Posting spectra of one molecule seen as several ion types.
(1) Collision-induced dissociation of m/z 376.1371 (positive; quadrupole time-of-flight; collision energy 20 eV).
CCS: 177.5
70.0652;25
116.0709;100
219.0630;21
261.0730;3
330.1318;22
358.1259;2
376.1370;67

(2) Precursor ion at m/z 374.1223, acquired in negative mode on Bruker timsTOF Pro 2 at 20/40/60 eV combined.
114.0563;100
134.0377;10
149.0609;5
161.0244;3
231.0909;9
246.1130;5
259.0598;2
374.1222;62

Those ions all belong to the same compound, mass 375.1298 from 376.1371 as [M+H]+; 375.1296 from 374.1223 as [M-H]-.
FORMULA: C17H20F3NO5
FRAGMENTS: from the [M-H]- precursor, 246.1130 C14H16NO3-; 149.0609 C9H9O2-; 134.0377 C8H6O2-; 114.0563 C5H8NO2-
SMILES: C(CC(=O)N1CCCC1C(=O)O)c1ccc(OCC(F)(F)F)c(OC)c1
